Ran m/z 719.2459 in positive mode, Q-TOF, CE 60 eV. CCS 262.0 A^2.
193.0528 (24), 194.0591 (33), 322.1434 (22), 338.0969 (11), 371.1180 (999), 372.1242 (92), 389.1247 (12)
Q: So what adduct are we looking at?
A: [2M+Na]+
Q: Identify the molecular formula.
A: C18H18F2N2O3
Q: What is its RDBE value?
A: 10
Q: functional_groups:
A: amide, alcohol, benzene ring
Q: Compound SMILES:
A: O=C(NC1CCCC(F)(F)C1O)c1noc2c1CCc1ccccc1-2
Q: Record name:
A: rac-N-[(1R,2S)-3,3-difluoro-2-hydroxycyclohexyl]-4H,5H-naphtho[2,1-d][1,2]oxazole-3-carboxamide
